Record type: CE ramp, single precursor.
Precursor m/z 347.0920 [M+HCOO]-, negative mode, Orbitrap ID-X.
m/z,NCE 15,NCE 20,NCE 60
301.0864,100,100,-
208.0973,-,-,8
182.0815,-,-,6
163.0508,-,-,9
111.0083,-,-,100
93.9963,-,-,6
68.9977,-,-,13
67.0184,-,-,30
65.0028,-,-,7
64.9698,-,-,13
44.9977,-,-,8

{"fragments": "301.0864 C12H17N2O5S-, 68.9977 C3HO2-, 67.0184 C4H3O-, 64.9698 HO2S-", "formula": "C12H18N2O5S", "smiles": "C1(CC)COCCN1C(=O)c1coc(S(=O)(=O)NC)c1"}
